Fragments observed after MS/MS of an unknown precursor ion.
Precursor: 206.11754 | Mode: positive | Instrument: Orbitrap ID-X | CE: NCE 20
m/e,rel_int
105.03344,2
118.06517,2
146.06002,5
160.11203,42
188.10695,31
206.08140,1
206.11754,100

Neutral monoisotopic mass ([M+H]+): 206.11754 - 1.0073 = 205.1103 Da
Mass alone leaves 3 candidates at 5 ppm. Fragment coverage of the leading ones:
C12H15NO2 -0.1 ppm, 100%
C5H15N7S -3.4 ppm, 0%
C7H16ClN5 +4.1 ppm, 0%
For C12H15NO2, m/z 160.11203 corresponds to C11H14N+; C5H15N7S offers no such fragment.
Of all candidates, C12H15NO2 explains the product ions best (-0.1 ppm, RDBE 6).
Diagnostic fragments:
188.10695 C12H14NO+, loss of water (H2O)
160.11203 C11H14N+, loss of formic acid (or H2O + CO) (CH2O2)
146.06002 C9H8NO+, loss of C3H8O
Annotated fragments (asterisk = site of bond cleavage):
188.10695 *C(=O)Cc1ccccc1N1CCCC1
160.11203 *Cc1ccccc1N1CCCC1
Identified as O=C(O)Cc1ccccc1N1CCCC1 (molecular formula C12H15NO2).
